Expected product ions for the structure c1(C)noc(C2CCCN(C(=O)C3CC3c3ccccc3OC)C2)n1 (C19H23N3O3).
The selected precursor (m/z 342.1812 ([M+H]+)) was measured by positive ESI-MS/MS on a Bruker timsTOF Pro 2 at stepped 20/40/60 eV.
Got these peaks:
342.1818 35 C19H24N3O3+
175.0761 100 C11H11O2+
168.1138 41 C8H14N3O+
160.0526 77 C8H6N3O+
157.0656 7 C11H9O+
147.0811 28 C10H11O+
144.0576 10 C8H6N3+
143.0496 5 C10H7O+
139.0872 8 C7H11N2O+
132.0573 14 C7H6N3+
131.0498 20 C9H7O+
128.0621 4 C10H8+
127.0549 7 C10H7+
117.0704 5 C9H9+
115.0548 17 C9H7+
107.0499 4 C7H7O+
91.0548 17 C7H7+
Collision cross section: 178.5
